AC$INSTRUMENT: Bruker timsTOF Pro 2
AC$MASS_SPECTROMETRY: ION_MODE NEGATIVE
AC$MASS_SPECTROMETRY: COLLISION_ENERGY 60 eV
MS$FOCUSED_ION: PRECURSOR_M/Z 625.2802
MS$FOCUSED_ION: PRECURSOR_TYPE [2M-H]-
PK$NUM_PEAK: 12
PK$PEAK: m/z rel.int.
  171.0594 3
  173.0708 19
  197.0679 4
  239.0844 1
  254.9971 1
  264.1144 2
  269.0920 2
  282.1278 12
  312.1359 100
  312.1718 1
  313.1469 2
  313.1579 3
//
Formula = C17H19N3O3
Groups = amide, secondary amine, benzene ring, pyridine, pyrrolidine
Name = rac-(3aR,6aR)-N-[(2-oxo-1,2-dihydroquinolin-4-yl)methyl]-hexahydro-1H-furo[3,4-c]pyrrole-3a-carboxamide
Smiles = O1CC2CNCC2(C(=O)NCc2cc(=O)[nH]c3ccccc23)C1
